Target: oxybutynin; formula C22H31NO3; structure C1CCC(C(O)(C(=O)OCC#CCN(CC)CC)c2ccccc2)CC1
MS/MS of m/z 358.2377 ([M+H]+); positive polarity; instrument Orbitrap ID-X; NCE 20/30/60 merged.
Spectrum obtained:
47.0126:5; 54.0337:12; 58.0649:22; 68.0492:5; 69.0332:5; 72.0805:37; 79.0539:9; 82.0649:10; 91.0539:8; 94.0649:6; 96.0806:10; 97.0282:14; 105.0332:14; 107.0488:10; 124.1118:31; 129.0696:6; 142.1225:28; 189.1274:6; 340.2269:9; 358.2373:100.
